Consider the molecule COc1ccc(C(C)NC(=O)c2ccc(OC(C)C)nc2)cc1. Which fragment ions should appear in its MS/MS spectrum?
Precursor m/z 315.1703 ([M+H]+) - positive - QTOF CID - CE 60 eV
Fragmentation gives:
intense, >30%: 78.034 [C5H4N+] 121.040 [C6H5N2O+] 139.051 [C6H7N2O2+]. moderate, 5-30%: 77.039 [C6H5+] 79.055 [C6H7+] 91.054 [C7H7+] 94.029 [C5H4NO+] 96.045 [C5H6NO+] 103.054 [C8H7+] 105.070 [C8H9+] 120.057 [C8H8O+] 122.024 [C6H4NO2+] 135.081 [C9H11O+]. faint, <5%: 70.029 [C3H4NO+] 93.045 [C5H5N2+].
CCS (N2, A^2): 188.4
